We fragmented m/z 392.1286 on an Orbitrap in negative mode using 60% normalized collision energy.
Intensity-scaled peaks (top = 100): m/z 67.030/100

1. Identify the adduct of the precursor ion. [M+Cl]-
2. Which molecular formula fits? C21H19N5O
3. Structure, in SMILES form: O=C(Nc1ccc(Cn2ccnc2)cc1)c1cccc(Cn2ccnc2)c1
